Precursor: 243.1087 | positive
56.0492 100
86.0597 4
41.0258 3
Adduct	[M]+
Formula	C9H15N4O4+
Fragments	86.0597 C4H8NO+, 56.0492 C3H6N+, 41.0258 C2H3N+
Class	Organoheterocyclic compounds > Oxazinanes > Morpholines
Groups	carbamate, morpholine
Smiles	C1CN([n+]2cc(NC(=O)OCC)on2)CCO1
Name	molsidomine
Instrument	Orbitrap ID-X
Collision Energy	NCE 60%
